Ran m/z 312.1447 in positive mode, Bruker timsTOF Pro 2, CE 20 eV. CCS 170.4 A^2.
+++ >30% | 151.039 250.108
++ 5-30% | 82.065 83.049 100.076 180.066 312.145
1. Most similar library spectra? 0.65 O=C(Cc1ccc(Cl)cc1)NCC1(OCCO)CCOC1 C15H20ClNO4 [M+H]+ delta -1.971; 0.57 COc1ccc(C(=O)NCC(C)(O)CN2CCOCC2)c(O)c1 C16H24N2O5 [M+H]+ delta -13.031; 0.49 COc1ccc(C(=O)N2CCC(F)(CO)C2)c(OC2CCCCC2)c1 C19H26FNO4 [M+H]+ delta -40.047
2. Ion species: [M+H]+
3. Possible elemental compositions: C15H21NO6 (+1.7 ppm), C8H19ClFN9O (-3.5 ppm), C14H16F3N5 (+5.3 ppm), C13H20F3NO4 (+9.6 ppm); 26 CHNOPSFCl formulas within 10 ppm
4. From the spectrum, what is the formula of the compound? C15H21NO6
5. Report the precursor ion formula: C15H22NO6+
6. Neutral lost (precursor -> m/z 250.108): C2H6O2
7. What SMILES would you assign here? COc1cccc(C(=O)NCC2(OCCO)CCOC2)c1O
